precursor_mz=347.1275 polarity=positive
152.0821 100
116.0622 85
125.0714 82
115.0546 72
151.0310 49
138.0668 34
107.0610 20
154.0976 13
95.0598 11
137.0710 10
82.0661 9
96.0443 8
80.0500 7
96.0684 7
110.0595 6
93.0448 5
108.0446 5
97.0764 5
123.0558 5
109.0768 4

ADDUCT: [M+H]+
FORMULA: C17H19ClN4O2
FRAGMENTS: 154.0976 C7H12N3O+; 152.0821 C7H10N3O+; 151.0310 C9H8Cl+; 138.0668 C6H8N3O+; 125.0714 C6H9N2O+; 116.0622 C9H8+; 115.0546 C9H7+; 107.0610 C6H7N2+
GROUPS: urea, benzene ring, pyrazole, aryl chloride
SMILES: Cn1nc(O)c2c1CN(C(=O)NC1CCc3cc(Cl)ccc31)CC2
INSTRUMENT: Bruker timsTOF Pro 2
COLLISION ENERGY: 60 eV
CCS: 177.9
